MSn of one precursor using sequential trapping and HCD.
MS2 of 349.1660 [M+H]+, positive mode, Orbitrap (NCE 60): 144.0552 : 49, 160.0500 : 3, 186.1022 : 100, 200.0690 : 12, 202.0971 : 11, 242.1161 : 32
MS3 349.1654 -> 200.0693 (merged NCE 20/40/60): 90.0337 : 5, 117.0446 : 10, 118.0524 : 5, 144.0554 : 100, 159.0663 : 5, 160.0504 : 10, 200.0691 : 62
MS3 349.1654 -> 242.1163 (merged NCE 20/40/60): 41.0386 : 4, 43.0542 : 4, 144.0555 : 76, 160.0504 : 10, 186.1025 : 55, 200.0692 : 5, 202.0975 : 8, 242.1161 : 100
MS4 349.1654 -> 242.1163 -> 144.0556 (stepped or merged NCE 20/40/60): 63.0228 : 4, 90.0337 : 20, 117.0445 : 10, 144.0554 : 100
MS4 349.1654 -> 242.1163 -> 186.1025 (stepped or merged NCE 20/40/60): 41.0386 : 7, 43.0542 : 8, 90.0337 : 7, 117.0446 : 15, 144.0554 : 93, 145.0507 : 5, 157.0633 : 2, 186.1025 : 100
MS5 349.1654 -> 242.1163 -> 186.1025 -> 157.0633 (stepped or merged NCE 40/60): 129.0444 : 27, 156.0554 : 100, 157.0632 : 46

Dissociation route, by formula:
C20H21N4O2+ -(C10H13O)-> C10H8N4O+
C20H21N4O2+ -(C7H7O)-> C13H14N4O+
{"formula": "C20H20N4O2", "name": "5-{5-[(3-METHYLPHENOXY)METHYL]-1,2,4-OXADIAZOL-3-YL}-1-PROPYL-1H-1,3-BENZODIAZOLE", "smiles": "CCCn1cnc2cc(-c3noc(COc4cccc(C)c4)n3)ccc21"}
